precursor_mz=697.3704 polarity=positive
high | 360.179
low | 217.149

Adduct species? [2M+Na]+. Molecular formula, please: C19H23N5O. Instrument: Bruker timsTOF Pro 2. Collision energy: stepped 20/40/60 eV. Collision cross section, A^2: 252.8.
